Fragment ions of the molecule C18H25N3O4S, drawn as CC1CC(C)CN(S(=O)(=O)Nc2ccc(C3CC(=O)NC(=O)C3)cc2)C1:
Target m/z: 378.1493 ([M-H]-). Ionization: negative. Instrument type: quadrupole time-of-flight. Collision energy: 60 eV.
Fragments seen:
115.0431 101 C8H5N-
116.0511 160 C8H6N-
117.0589 999 C8H7N-
141.0462 62 C9H5N2-
143.0375 116
159.0562 100 C9H7N2O-
160.0642 284 C9H8N2O-
201.0660 31 C11H9N2O2-
202.0745 119 C11H10N2O2-
CCS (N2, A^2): 195.6
